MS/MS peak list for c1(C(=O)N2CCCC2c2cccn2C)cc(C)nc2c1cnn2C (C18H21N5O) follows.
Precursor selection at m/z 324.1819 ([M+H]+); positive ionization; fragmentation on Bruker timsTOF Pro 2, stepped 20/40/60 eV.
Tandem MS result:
324.1824 <100%>[C18H22N5O+] 134.0970 <96%>[C9H12N+] 174.0669 <90%>[C9H8N3O+] 147.0796 <89%> 146.0718 <51%>[C8H8N3+] 243.1245 <36%>[C13H15N4O+] 120.0811 <31%>[C8H10N+] 203.0932 <17%>[C10H11N4O+] 191.0932 <13%>[C9H11N4O+] 94.0660 <13%>[C6H8N+] 105.0451 <11%>[C6H5N2+] 118.0629 <10%> 93.0701 <10%>[C7H9+] 77.0387 <9%>[C6H5+] 91.0545 <9%>[C7H7+] 132.0808 <8%>[C9H10N+] 227.1298 <6%>[C13H15N4+] 92.0510 <6%>[C6H6N+]
Collision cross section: 173.1
